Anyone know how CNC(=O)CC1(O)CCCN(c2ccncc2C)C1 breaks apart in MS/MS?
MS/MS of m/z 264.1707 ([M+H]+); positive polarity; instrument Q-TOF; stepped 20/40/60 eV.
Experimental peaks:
peak 93.0577 I=8.1 C6H7N+
peak 94.0652 I=10.4 C6H8N+
peak 109.0763 I=6.2 C6H9N2+
peak 119.0607 I=7.0 C7H7N2+
peak 121.0764 I=18.1 C7H9N2+
peak 133.0765 I=5.8 C8H9N2+
peak 135.0922 I=17.4 C8H11N2+
peak 163.0868 I=5.5 C9H11N2O+
peak 187.1230 I=5.1 C12H15N2+
peak 191.1184 I=100.0 C11H15N2O+
peak 246.1605 I=9.3 C14H20N3O+
peak 264.1711 I=83.0 C14H22N3O2+
CCS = 160.2
